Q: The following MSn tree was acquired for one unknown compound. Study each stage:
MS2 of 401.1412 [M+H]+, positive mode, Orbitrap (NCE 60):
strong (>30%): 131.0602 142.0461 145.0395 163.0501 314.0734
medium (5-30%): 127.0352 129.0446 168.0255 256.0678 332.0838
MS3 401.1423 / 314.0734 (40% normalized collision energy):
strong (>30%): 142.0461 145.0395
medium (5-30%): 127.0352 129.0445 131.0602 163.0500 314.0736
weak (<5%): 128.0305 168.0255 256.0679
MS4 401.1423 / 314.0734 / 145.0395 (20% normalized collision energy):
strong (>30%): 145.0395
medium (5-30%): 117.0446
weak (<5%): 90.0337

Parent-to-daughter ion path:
C20H19F2N4O3+, minus C4H9NO gives C16H10F2N3O2+, minus C8H5F2NO gives C8H5N2O+
1. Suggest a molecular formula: C20H18F2N4O3
2. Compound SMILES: O=C(Cn1nc(C(=O)N2CCOCC2)c2ccccc21)Nc1ccc(F)cc1F
3. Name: N-(2,4-DIFLUOROPHENYL)-2-[3-(MORPHOLINE-4-CARBONYL)-1H-INDAZOL-1-YL]ACETAMIDE
